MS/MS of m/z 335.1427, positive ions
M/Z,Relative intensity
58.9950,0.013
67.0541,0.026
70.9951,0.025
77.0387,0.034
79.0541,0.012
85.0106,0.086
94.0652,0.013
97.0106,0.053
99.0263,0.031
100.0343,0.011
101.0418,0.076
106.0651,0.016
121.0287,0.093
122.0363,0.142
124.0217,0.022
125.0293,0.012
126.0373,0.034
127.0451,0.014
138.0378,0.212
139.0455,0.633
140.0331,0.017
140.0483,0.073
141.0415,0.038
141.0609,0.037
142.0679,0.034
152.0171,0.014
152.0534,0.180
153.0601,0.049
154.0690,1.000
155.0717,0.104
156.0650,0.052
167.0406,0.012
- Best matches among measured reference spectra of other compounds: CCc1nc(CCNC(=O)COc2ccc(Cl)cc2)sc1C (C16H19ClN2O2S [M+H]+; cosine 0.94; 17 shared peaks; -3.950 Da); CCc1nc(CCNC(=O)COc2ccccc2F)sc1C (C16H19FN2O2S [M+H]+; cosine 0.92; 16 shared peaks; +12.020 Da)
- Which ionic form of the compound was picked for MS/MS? [M+H]+
- Candidate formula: C17H22N2O3S
- Which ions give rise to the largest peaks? 154.0690 C8H12NS+; 152.0534 C8H10NS+; 141.0609 C7H11NS+; 139.0455 C7H9NS+; 138.0378 C7H8NS+; 122.0363 C7H6O2+; 121.0287 C7H5O2+; 97.0106 C5H5S+
- Notable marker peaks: 77.0387 = phenyl
- SMILES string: CCc1nc(CCNC(=O)COc2ccccc2OC)sc1C
- Name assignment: N-[2-(4-ethyl-5-methyl-1,3-thiazol-2-yl)ethyl]-2-(2-methoxyphenoxy)acetamide
- Which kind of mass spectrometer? Bruker timsTOF Pro 2
- Energy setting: 60 eV
- CCS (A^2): 180.2
